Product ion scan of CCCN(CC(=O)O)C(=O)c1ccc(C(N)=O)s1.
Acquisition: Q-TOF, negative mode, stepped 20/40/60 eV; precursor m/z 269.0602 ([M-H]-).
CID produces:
82.996 4 C4H3S-
94.996 11 C5H3S-
96.003 10 C5H4S-
97.012 100 C5H5S-
122.991 37 C6H3OS-
126.002 31 C5H4NOS-
140.018 31 C6H6NOS-
164.989 4 C7H3NO2S-
165.997 23 C7H4NO2S-
182.065 41 C9H12NOS-
208.044 42 C10H10NO2S-
225.070 13 C10H13N2O2S-
